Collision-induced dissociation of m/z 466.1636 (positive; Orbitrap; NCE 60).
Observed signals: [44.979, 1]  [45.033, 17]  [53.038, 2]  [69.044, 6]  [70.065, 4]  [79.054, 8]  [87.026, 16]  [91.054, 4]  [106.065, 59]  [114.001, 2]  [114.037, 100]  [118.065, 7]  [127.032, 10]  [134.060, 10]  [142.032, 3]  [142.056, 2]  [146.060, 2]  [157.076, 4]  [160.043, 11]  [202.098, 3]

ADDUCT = [M+H]+
PRECURSOR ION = C21H28N3O7S+
FRAGMENTS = 114.037 C5H8NS+; 106.065 C7H8N+; 45.033 C2H5O+
FORMULA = C21H27N3O7S
SMILES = CCOC(=O)OC(C)OC(=O)C1N2C(=O)C(NC(=O)C(N)c3ccccc3)C2SC1(C)C
NAME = bacampicillin
